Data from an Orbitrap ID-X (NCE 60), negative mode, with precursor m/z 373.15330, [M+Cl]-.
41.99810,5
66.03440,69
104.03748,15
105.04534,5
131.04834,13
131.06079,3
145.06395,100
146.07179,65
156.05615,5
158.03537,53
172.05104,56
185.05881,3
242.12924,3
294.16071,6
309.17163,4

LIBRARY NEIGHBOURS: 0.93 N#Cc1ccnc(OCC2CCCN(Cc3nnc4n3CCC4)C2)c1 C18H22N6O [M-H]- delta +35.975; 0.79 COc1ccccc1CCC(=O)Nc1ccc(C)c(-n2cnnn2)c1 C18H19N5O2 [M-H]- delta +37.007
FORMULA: C18H22N6O
PRECURSOR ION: C18H22ClN6O-
SMILES: Cc1nnnn1-c1cccc(NC(=O)C(CC(C)C)n2cccc2)c1
